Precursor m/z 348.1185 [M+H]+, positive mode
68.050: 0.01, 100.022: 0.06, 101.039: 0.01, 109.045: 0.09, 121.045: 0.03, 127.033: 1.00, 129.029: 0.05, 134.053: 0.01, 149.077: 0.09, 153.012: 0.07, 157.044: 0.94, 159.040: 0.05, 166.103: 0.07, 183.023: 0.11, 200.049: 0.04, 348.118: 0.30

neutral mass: 347.1104
formula: C17H18FN3O2S
fragments: 183.023 C7H7N2O2S+; 127.033 C5H7N2S+; 109.045 C7H6F+
groups: urea, benzene ring, thiazole, aryl fluoride
smiles: O=C(NCC1(c2cccc(F)c2)CC1)Nc1nc2c(s1)COCC2
instrument: Bruker timsTOF Pro 2
collision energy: stepped 20/40/60 eV
ccs: 178.8
